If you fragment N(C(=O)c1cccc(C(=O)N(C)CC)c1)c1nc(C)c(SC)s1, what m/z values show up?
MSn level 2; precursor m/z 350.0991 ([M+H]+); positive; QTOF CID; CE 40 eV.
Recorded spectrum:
BIG PEAKS (above 30% of base peak) at m/z 133.029 [C8H5O2+], 190.087 [C11H12NO2+].
MID-SIZE PEAKS (5-30%) at m/z 105.034 [C7H5O+], 105.071, 147.068 [C9H9NO+], 162.092 [C10H12NO+].
SMALL PEAKS (below 5%) at m/z 86.061 [C4H8NO+], 119.074 [C8H9N+], 134.097 [C9H12N+], 332.091 [C16H18N3OS2+].
Ion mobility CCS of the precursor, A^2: 191.5
